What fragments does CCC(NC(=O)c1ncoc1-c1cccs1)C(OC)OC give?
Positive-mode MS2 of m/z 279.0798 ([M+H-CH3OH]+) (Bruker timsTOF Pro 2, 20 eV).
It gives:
mz,intensity,formula
177.9964,999,C8H4NO2S+
247.0543,447,C12H11N2O2S+
279.0808,126,C13H15N2O3S+
195.0230,74,C8H7N2O2S+
150.0012,37,C7H4NOS+
164.0170,35,
219.0594,31,C11H11N2OS+
122.0067,28,C6H4NS+
